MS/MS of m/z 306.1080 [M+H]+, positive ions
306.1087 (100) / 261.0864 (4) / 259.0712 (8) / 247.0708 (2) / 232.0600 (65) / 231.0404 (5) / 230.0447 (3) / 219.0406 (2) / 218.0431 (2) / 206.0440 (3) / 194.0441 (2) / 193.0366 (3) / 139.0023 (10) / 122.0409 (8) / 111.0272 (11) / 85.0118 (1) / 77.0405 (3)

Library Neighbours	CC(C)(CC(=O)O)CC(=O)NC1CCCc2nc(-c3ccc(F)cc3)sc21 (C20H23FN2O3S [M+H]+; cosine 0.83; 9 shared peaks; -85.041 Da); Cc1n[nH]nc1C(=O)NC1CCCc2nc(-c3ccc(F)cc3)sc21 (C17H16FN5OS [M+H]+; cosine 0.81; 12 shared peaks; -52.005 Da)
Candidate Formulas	C15H16FN3OS (+3.0 ppm), C15H11N7O (-5.8 ppm), C10H19N5O2S2 (+8.9 ppm); 43 CHNOPSFCl formulas within 10 ppm
Formula	C15H16FN3OS
Fragments	259.0712 C14H12FN2S+; 232.0600 C13H11FNS+; 231.0404 C12H8FN2S+
Smiles	NCC(=O)NC1CCCc2nc(-c3ccc(F)cc3)sc21
Name	2-amino-N-[2-(4-fluorophenyl)-4,5,6,7-tetrahydro-1,3-benzothiazol-7-yl]acetamide
Instrument	Bruker timsTOF Pro 2
Collision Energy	20/40/60 eV combined
Ccs	171.3
